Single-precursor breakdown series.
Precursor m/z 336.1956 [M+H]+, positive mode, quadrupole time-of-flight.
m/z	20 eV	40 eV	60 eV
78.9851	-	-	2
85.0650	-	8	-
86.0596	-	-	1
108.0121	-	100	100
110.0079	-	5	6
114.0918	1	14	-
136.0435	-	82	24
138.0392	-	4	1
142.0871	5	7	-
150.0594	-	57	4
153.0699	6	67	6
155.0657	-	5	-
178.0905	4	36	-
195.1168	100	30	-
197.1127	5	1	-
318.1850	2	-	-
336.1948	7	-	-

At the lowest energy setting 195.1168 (C7H19N2O2S+) is the base peak; at the highest, 108.0121 (C2H6NO2S+) is.
Fragments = 195.1168 C7H19N2O2S+, 178.0905 C7H16NO2S+, 150.0594 C5H12NO2S+, 136.0435 C4H10NO2S+, 114.0918 C6H12NO+, 108.0121 C2H6NO2S+
Formula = C14H29N3O4S
Smiles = CC(C)N(CCCNC(=O)CNC(=O)C(C)(C)C)S(C)(=O)=O
